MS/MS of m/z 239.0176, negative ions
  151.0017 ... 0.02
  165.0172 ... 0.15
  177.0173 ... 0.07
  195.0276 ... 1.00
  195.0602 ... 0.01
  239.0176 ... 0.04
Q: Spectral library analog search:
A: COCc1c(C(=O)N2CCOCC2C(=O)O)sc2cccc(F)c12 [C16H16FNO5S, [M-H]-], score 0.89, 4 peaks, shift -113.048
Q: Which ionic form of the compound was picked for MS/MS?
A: [M-H]-
Q: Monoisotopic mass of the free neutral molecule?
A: 240.0256
Q: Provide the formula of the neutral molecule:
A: C11H9FO3S
Q: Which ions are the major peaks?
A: 195.0276 C10H8FOS-; 177.0173 C10H6FS-; 165.0172 C9H6FS-
Q: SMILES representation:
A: COCc1c(C(=O)O)sc2cccc(F)c12
Q: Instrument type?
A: Orbitrap ID-X
Q: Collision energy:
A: NCE 20
